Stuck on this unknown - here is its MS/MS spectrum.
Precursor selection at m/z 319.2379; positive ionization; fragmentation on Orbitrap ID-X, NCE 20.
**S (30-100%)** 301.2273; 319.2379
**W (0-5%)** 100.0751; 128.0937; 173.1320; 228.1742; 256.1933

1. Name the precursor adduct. [M+H]+
2. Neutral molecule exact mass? 318.2307
3. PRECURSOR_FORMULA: C19H31N2O2+
4. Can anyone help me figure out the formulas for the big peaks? 301.2273 C19H29N2O+
5. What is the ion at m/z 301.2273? C19H29N2O+
6. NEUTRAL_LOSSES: H2O (water) to 301.2273
7. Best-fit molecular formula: C19H30N2O2
8. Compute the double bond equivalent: 6
9. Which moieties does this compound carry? alcohol; tertiary amine; benzene ring; piperazine
10. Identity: 1-(4-cyclopentylphenyl)-2-[4-(2-hydroxyethyl)-1-piperazinyl]ethanol
11. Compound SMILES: OCCN1CCN(CC(O)c2ccc(C3CCCC3)cc2)CC1
